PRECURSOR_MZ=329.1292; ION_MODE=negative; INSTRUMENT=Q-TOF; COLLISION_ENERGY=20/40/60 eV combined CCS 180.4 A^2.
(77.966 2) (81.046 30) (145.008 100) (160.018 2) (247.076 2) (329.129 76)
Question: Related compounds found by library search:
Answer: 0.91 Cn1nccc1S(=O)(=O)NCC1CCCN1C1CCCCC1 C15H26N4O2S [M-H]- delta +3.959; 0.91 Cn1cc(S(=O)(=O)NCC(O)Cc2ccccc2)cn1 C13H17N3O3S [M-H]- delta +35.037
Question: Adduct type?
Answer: [M-H]-
Question: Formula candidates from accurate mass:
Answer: C13H22N4O4S (+0.9 ppm), C10H20F2N4O6 (+4.2 ppm), C13H19FN4O5 (+7.7 ppm); 57 CHNOPSFCl formulas within 10 ppm
Question: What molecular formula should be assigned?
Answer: C13H22N4O4S
Question: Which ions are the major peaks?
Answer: 145.008 C4H5N2O2S-, 81.046 C4H5N2-
Question: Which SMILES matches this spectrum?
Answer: Cn1cc(S(=O)(=O)NCC(=O)NCC2(O)CCCCC2)cn1
